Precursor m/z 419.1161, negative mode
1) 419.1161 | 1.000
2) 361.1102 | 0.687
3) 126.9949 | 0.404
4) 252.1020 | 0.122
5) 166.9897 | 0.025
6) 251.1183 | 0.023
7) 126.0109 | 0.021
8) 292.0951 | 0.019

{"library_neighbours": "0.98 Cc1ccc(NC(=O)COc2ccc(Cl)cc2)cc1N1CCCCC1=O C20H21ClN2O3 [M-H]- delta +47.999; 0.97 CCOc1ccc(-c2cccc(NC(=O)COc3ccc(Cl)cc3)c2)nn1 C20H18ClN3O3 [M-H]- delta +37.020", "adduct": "[M-H]-", "neutral_mass": "420.1241", "formula": "C24H21ClN2O3", "fragments": "361.1102 C22H18ClN2O-, 252.1020 C16H14NO2-, 126.9949 C6H4ClO-", "smiles": "O=C(COc1ccc(Cl)cc1)Nc1ccc2c(c1)N(C(=O)c1ccccc1)CCC2", "instrument": "Orbitrap ID-X", "collision_energy": "20% (normalized)"}
